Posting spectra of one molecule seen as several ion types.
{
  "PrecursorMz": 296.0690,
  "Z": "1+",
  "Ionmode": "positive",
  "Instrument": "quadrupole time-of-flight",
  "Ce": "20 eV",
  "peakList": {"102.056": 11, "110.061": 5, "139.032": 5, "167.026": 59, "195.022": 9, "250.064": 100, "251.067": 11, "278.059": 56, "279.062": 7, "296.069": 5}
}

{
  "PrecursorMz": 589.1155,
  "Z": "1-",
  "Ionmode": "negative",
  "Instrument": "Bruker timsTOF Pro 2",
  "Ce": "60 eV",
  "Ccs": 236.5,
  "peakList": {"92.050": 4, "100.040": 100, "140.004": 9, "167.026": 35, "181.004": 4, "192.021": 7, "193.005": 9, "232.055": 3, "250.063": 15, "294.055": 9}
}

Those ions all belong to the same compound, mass 295.0617 from 296.0690 as [M+H]+, 295.0614 from 589.1155 as [2M-H]-.
Which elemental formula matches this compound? C14H14ClNO4. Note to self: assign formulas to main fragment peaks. from the [M+H]+ precursor, 278.059 C14H13ClNO3+, 250.064 C13H13ClNO2+, 195.022 C10H8ClO2+, 167.026 C9H8ClO+, 102.056 C4H8NO2+. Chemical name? 1-(6-chloro-3,4-dihydro-2H-1-benzopyran-3-amido)cyclopropane-1-carboxylic acid. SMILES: O=C(NC1(C(=O)O)CC1)C1COc2ccc(Cl)cc2C1.
